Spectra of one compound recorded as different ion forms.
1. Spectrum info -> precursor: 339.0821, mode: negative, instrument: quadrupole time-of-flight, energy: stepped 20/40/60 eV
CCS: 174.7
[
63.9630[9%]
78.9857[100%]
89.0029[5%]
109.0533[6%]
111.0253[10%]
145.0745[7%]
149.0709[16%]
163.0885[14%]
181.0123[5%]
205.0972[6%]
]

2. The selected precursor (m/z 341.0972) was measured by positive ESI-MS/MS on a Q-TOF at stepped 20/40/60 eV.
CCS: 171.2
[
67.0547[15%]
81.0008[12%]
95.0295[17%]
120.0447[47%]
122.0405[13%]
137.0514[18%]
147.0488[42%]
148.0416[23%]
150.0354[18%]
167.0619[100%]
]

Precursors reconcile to 340.0894 from 339.0821 as [M-H]-, 340.0899 from 341.0972 as [M+H]+.
Formula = C15H17FN2O4S
Fragments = from the [M-H]- precursor, 149.0709 C8H9N2O-; 111.0253 C6H4FO-; 89.0029 C6HO-; 78.9857 CH3O2S-; 63.9630 O2S-
Smiles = c1cccc(OCc2noc(CC3(CS(C)(=O)=O)CC3)n2)c1F
